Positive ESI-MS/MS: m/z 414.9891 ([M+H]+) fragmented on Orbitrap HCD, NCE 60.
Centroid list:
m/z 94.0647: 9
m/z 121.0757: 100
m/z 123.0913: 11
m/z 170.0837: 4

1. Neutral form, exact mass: 413.9836
2. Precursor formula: C15H15N2O4S4+
3. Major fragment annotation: 123.0913 C7H11N2+; 121.0757 C7H9N2+
4. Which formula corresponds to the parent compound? C15H14N2O4S4
5. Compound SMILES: Cc1cccc(NS(=O)(=O)c2cccs2)c1NS(=O)(=O)c1cccs1
